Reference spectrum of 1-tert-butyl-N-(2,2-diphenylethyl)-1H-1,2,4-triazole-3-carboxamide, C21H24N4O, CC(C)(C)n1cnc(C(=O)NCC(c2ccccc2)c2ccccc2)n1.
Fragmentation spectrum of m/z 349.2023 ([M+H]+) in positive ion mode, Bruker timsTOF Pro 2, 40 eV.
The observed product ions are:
msms = {96.020: (16, "C3H2N3O+"), 103.055: (27, "C8H7+"), 113.047: (13, "C3H5N4O+"), 120.082: (6, "C8H10N+"), 153.071: 6, 165.071: (18, "C13H9+"), 166.078: (54, "C13H10+"), 179.087: (13, "C14H11+"), 181.102: (100, "C14H13+"), 197.083: (3, "C11H9N4+"), 215.094: (4, "C11H11N4O+")}
